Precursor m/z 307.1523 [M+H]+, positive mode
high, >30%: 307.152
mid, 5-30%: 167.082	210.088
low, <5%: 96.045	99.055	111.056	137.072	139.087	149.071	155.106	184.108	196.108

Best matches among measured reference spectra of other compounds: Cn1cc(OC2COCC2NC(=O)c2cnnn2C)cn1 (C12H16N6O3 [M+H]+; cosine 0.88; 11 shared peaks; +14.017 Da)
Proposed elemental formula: C13H18N6O3
Identify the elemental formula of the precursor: C13H19N6O3+
Loss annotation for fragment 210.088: C4H7N3
RDBE: 8
Connectivity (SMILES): CCn1nncc1C(=O)NC1COCC1Oc1cnn(C)c1
Which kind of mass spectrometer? Bruker timsTOF Pro 2
Collision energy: 20 eV
Collision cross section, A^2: 172.0
